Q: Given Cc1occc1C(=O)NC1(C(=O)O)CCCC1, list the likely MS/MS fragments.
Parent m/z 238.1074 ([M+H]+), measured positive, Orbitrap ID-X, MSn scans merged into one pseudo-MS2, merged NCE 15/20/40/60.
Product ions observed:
large (above 30% of base peak): 84.0807 / 109.0284
medium (5-30%): 43.0179 / 53.0386 / 192.1019 / 238.1076
small (below 5%): 220.0971
